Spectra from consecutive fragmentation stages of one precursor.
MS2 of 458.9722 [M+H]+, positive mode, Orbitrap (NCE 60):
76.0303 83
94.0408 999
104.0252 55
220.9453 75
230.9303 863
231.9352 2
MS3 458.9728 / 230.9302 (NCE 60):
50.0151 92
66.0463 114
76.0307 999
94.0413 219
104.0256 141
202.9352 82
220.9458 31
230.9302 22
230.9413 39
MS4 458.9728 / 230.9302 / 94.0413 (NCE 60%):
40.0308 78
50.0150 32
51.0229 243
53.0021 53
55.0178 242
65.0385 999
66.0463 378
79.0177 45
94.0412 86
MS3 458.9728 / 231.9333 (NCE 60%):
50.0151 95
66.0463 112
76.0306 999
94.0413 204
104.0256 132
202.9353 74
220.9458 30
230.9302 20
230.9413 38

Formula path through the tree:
C20H12IO5+, minus C13H8O4 gives C7H4IO+
1. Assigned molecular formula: C20H11IO5
2. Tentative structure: O=C(Oc1c(-c2ccco2)oc2ccccc2c1=O)c1ccccc1I
